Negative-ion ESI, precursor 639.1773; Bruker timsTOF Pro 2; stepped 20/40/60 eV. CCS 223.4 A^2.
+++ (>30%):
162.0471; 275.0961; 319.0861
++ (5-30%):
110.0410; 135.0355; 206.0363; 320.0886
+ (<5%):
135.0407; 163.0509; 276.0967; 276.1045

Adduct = [2M-H]-
Formula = C14H13FN4O4
Fragments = 162.0471 C8H5FN3-
Smiles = O=C(O)C1COCCN1C(=O)c1cnn(-c2ccc(F)cc2)n1
